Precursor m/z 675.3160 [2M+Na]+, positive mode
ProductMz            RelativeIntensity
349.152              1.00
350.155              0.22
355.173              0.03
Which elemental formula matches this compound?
C19H22N2O3
Any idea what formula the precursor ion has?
C38H44N4NaO6+
Annotate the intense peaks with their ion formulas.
349.152 C19H22N2NaO3+
MS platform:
Bruker timsTOF Pro 2
Collision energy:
20 eV
CCS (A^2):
259.3
